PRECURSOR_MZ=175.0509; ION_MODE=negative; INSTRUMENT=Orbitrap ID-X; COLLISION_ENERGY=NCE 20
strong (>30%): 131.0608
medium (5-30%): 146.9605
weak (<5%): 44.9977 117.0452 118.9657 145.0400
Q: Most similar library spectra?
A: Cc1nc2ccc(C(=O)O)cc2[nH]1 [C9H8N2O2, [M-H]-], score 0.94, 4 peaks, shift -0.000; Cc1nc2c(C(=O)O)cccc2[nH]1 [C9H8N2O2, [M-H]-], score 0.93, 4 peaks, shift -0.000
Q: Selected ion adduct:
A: [M-H]-
Q: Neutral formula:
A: C9H8N2O2
Q: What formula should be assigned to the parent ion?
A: C9H7N2O2-
Q: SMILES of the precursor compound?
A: c1ccc2n[nH]c(CC(=O)O)c2c1
Q: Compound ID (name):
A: 2-(1H-indazol-3-yl)acetic acid
